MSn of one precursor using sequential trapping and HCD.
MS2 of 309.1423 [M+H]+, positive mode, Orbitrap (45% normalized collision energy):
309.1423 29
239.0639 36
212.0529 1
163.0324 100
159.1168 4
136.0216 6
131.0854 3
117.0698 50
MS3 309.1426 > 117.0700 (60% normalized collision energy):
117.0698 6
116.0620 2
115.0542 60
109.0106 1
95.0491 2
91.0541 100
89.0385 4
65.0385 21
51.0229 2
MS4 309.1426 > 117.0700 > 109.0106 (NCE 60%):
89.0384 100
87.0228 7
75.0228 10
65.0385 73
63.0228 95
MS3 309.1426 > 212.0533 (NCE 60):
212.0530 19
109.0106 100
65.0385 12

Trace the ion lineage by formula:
C19H21N2S+ -(C10H12N2S)-> C9H9+
C19H21N2S+ -(C6H11N)-> C13H10NS+
Formula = C19H20N2S
Smiles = CC(C)C1CN2C(=NC1c1ccccc1)Sc1ccccc12
